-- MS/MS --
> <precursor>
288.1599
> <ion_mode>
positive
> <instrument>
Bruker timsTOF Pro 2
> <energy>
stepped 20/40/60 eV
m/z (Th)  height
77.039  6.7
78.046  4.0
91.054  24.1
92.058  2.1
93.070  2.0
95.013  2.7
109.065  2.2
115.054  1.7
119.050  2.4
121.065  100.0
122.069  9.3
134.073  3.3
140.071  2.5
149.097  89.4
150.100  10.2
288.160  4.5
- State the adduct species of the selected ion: [M+H]+
- Which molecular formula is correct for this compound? C17H21NO3
- Which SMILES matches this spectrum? CCN(C(=O)c1ccoc1)C(C)Cc1ccc(OC)cc1
